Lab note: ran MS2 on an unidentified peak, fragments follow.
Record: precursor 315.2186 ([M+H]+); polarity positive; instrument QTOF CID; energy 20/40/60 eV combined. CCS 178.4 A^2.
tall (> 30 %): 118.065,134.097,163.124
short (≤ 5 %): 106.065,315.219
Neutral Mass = 314.2107
Precursor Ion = C18H27N4O+
Fragments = 163.124 C10H15N2+; 134.097 C9H12N+; 118.065 C8H8N+; 106.065 C7H8N+
Formula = C18H26N4O
Rdbe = 8
Groups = secondary amine, pyridine, pyrazole
Smiles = CCc1cccnc1C(C)NCC1CCOC1c1cnn(C)c1
